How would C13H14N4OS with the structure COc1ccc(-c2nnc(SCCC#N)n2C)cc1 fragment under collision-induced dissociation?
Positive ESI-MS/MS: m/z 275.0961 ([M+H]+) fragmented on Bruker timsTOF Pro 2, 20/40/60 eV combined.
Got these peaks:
strong (>30%): 222.071 [C10H12N3OS+]
medium (5-30%): 109.046 133.053 134.059 178.044 [C8H8N3S+] 179.052 207.047 [C9H9N3OS+] 275.096 [C13H15N4OS+]
CCS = 160.7
